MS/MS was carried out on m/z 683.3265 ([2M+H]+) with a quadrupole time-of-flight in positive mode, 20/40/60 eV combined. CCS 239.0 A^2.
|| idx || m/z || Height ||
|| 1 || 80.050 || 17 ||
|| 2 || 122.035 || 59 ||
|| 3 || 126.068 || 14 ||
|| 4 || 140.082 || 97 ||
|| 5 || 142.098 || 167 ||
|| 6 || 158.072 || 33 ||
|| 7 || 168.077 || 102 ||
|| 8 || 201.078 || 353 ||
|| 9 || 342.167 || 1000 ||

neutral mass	341.1600
formula	C16H19N7O2
rdbe	11
smiles	O=C(Nc1ccn(Cc2ccncc2)n1)N1CCN2C(=O)NCC2C1
